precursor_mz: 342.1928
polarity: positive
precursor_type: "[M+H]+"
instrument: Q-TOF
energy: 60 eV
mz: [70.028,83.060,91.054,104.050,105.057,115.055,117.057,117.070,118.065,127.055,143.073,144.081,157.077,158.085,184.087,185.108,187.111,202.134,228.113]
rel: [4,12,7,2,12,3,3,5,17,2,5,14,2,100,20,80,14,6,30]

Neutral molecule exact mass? 341.1852
Major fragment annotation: 228.113 C13H14N3O+, 185.108 C12H13N2+, 158.085 C10H10N2+
From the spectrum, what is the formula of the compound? C18H23N5O2
Rings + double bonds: 10
Structural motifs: lactam, urea, benzene ring, imidazole
Any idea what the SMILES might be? Cc1nccn1-c1ccc(C(C)NC(=O)NC2CCN(C)C2=O)cc1
